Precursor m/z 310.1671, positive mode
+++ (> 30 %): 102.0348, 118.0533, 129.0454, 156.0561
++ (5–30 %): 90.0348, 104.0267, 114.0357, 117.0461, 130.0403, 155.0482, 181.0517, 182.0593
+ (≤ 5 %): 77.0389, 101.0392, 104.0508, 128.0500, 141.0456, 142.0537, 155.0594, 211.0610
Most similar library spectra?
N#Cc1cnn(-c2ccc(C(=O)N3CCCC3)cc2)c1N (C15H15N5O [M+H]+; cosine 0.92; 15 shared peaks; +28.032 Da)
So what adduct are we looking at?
[M+H]+
Neutral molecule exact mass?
309.1590
Formula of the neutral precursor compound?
C17H19N5O
Main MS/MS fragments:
156.0561 C9H6N3+; 155.0482 C11H7O+; 90.0348 C6H4N+
Connectivity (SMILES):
C=C(C)CN(CC)C(=O)c1ccc(-n2ncc(C#N)c2N)cc1
Instrument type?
Bruker timsTOF Pro 2
Collision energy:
60 eV
Collision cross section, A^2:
263.6
